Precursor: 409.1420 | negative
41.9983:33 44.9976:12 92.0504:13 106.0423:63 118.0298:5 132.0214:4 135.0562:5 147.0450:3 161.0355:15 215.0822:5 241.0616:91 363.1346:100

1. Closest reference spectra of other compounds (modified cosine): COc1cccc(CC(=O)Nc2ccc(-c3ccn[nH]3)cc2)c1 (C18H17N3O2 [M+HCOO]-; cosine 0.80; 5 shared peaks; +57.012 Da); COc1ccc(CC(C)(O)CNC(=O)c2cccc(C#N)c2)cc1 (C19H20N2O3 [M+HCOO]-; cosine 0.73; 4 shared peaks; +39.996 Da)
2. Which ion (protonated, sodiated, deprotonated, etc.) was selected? [M+HCOO]-
3. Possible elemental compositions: C11H21FN8O3S (-0.9 ppm), C12H27Cl2FN4O3 (-1.7 ppm), C21H20N2O4 (+4.1 ppm); 45 CHNOPSFCl formulas within 5 ppm
4. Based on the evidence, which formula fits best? C21H20N2O4
5. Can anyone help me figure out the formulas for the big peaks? 363.1346 C21H19N2O4-, 241.0616 C13H9N2O3-, 215.0822 C12H11N2O2-, 161.0355 C8H5N2O2-, 135.0562 C7H7N2O-, 106.0423 C7H6O-, 92.0504 C6H6N-, 41.9983 CNO-
6. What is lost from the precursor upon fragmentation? CH2O2 (formic acid from the adduct) to 363.1346
7. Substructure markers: 41.9983 = cyanate
8. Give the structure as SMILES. COc1ccc(CC(=O)Nc2cccc(C(=O)NCc3ccco3)c2)cc1
9. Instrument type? Orbitrap ID-X, MSn scans merged into one pseudo-MS2
10. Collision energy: stepped or merged NCE 15/20/40/60
